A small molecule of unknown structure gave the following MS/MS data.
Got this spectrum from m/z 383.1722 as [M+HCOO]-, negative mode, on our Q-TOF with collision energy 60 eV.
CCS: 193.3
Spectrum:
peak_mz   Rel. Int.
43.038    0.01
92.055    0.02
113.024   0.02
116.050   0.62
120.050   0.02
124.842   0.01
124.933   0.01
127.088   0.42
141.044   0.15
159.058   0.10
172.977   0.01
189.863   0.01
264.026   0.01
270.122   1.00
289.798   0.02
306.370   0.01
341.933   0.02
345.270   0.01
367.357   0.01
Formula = C19H22N4O2
Smiles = N#CCCCn1cc(C(=O)N2CCC(CC(N)=O)C2)c2ccccc21
